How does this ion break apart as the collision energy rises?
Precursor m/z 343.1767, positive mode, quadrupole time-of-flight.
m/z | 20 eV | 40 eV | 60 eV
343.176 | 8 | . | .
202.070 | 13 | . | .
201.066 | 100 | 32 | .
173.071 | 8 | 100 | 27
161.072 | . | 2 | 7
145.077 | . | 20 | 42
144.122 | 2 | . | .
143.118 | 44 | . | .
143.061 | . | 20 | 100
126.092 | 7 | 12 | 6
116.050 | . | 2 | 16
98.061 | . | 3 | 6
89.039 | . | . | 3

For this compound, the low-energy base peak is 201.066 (C11H9N2O2+) and the high-energy base peak is 143.061 (C9H7N2+).
ADDUCT: [M+H]+
FORMULA: C18H22N4O3
SMILES: N#Cc1c2c(cn(CC(=O)NCCCN3CCCC3=O)c1=O)CCC2
